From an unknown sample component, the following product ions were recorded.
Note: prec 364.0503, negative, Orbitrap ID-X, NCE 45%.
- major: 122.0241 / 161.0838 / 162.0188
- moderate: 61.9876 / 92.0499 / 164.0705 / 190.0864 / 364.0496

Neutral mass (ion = [M-H]-): 364.0503 + 1.0073 = 365.0576 Da.
Of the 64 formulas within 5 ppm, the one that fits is C18H17Cl2NO3 (-2.7 ppm, RDBE 10).
The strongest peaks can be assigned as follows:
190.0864 C11H12NO2-, loss of C7H4Cl2O
164.0705 C9H10NO2-, loss of C9H6Cl2O
162.0188 C8H4NO3-, loss of C10H12Cl2
161.0838 C10H11NO-, loss of C8H5Cl2O2
92.0499 C6H6N-, loss of C12H10Cl2O3
All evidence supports C18H17Cl2NO3 with the connectivity CC(C)C(=O)Nc1cccc(C(=O)OCc2ccc(Cl)c(Cl)c2)c1.
